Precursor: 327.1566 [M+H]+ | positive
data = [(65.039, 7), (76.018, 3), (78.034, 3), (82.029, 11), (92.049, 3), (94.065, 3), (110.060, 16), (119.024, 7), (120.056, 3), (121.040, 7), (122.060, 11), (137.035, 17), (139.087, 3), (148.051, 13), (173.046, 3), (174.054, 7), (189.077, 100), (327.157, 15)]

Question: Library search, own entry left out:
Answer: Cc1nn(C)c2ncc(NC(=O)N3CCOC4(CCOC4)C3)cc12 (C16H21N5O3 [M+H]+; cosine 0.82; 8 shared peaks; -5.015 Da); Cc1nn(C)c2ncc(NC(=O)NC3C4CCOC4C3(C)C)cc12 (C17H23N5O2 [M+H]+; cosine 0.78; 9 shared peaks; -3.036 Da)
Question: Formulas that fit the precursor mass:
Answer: C16H18N6O2 (+0.6 ppm), C13H19FN6O3 (-2.9 ppm), C14H31O2PS2 (-3.0 ppm), C11H18F4N6O (+4.6 ppm), C15H22N2O6 (+4.7 ppm); 25 CHNOPSFCl formulas within 5 ppm
Question: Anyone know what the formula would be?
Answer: C16H18N6O2
Question: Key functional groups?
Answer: methoxy; urea; pyridine; pyrazole
Question: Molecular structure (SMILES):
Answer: COc1ncccc1CNC(=O)Nc1cnc2c(c1)c(C)nn2C
Question: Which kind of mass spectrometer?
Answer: Orbitrap ID-X, MSn scans merged into one pseudo-MS2
Question: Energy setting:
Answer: NCE 20/30/40/60 merged
